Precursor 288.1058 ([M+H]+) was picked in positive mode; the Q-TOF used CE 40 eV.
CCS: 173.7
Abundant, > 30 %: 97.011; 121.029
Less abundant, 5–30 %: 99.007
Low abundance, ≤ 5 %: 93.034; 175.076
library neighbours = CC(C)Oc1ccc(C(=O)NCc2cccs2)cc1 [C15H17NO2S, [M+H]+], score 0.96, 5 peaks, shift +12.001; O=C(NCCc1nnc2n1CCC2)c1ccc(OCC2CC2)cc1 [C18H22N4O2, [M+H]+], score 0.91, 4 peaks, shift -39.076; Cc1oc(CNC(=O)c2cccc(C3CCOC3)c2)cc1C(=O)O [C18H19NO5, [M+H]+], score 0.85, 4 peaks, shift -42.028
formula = C16H17NO2S
precursor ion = C16H18NO2S+
fragments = 121.029 C7H5O2+; 97.011 C5H5S+; 93.034 C6H5O+
smiles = O=C(NCc1cccs1)c1ccc(OCC2CC2)cc1
name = 4-(cyclopropylmethoxy)-N-[(thiophen-2-yl)methyl]benzamide
